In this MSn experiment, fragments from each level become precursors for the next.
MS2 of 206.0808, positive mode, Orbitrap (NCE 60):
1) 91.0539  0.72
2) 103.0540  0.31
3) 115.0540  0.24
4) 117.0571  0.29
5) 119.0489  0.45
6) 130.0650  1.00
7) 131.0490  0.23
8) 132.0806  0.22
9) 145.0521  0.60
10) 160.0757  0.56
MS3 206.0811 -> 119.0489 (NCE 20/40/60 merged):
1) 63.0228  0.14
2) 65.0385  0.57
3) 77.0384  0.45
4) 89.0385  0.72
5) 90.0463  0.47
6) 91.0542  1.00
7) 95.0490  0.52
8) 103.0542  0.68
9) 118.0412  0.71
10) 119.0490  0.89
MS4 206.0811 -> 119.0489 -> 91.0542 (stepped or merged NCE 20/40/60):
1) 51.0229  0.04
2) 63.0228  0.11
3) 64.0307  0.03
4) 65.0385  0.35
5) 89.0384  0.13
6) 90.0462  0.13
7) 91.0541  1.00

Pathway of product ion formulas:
C11H12NO3+ -(C3H5NO2)-> C8H7O+ -(CO)-> C7H7+
Q: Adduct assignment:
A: [M+H]+
Q: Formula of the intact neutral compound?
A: C11H11NO3
Q: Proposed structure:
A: c1cccc2c1CCN(CC(=O)O)C2=O
